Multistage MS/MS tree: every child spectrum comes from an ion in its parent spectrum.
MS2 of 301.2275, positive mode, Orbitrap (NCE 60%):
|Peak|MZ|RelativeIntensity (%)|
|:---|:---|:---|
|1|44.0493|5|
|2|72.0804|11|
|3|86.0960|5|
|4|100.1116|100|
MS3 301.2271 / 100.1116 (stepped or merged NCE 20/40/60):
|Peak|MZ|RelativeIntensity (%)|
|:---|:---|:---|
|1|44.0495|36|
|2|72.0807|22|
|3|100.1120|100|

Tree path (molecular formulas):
C19H29N2O+, minus C13H15NO gives C6H14N+
adduct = [M+H]+
formula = C19H28N2O
smiles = CCN(CC)C(C)C(=O)Nc1c2c(cc3c1CCC3)CCC2
